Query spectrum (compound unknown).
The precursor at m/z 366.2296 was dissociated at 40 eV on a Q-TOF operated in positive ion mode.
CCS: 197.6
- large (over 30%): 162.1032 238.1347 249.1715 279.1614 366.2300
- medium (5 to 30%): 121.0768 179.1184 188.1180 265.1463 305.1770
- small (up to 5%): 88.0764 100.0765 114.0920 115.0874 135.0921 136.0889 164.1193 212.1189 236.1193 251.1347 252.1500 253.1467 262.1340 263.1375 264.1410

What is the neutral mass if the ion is [M+H]+? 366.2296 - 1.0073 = 365.2223 Da.
Got 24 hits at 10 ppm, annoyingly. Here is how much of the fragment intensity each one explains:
C21H27N5O +2.1 ppm, 97%
C19H32N3O2P -2.4 ppm, 67%
C17H32FNO6 +2.6 ppm, 55%
C16H27F4N5 +5.7 ppm, 55%
Most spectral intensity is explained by C21H27N5O; it sits at +2.1 ppm with RDBE 11.
Proposed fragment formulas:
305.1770 C19H21N4+, loss of C2H7NO
279.1614 C17H19N4+, loss of C4H9NO
265.1463 C16H17N4+, loss of C5H11NO
238.1347 C15H16N3+, loss of C6H12N2O
114.0920 C6H12NO+, loss of C15H16N4
Likely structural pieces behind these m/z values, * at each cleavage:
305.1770 *CCN(CC*)c1cc(C)nc2c(C)c(-c3cccc(C)c3)nn12
238.1347 *c1cc(C)nc2c(C)c(-c3cccc(C)c3)nn12
114.0920 *CCN(CC*)CCO
Answer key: 2-{4-[3,5-dimethyl-2-(3-methylphenyl)pyrazolo[1,5-a]pyrimidin-7-yl]piperazin-1-yl}ethan-1-ol (C21H27N5O); SMILES Cc1cccc(-c2nn3c(N4CCN(CCO)CC4)cc(C)nc3c2C)c1
